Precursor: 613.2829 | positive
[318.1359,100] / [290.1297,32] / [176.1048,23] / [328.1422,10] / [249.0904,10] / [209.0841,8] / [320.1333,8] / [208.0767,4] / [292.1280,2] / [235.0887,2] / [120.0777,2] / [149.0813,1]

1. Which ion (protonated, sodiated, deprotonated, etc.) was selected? [2M+Na]+
2. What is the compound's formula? C13H21N5OS
3. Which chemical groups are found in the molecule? amide, thioether
4. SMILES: C=CCn1nnnc1SC(C)C(=O)N1CCCCCC1
5. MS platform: Bruker timsTOF Pro 2
6. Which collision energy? 40 eV
7. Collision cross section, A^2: 242.1
